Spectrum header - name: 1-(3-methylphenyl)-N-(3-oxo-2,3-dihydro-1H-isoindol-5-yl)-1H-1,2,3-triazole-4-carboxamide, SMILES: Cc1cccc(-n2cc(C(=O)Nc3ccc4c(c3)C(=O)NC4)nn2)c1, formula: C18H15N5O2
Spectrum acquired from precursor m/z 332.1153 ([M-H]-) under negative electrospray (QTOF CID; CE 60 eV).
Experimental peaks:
231.093[7.9]; 212.047[11.2] "C11H6N3O2-"; 171.056[14.2] "C10H7N2O-"; 169.040[14.3] "C10H5N2O-"; 147.056[15.2] "C8H7N2O-";
132.046[8.5] "C8H6NO-"; 130.066[100.0]; 129.058[37.3]; 128.051[24.3]; 118.029[13.5] "C7H4NO-";
115.042[8.9] "C8H5N-"; 114.034[7.6] "C8H4N-"
CCS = 191.2
